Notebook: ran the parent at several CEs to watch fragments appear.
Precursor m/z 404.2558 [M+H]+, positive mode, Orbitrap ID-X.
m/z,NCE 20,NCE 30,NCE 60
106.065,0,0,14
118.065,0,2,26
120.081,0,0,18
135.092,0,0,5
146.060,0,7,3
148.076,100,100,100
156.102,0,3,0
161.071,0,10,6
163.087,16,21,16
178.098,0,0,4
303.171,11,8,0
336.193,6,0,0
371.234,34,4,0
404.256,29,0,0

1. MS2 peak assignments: 371.234 C22H31N2O3+, 303.171 C17H23N2O3+, 163.087 C9H11N2O+, 161.071 C9H9N2O+, 148.076 C9H10NO+, 120.081 C8H10N+, 118.065 C8H8N+, 106.065 C7H8N+
2. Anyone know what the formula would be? C22H33N3O4
3. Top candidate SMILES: O=C(CCc1ccc(CNC(C(=O)OC2CCCC2)C2CCCCC2)cn1)NO
4. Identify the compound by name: HDAC-IN-3
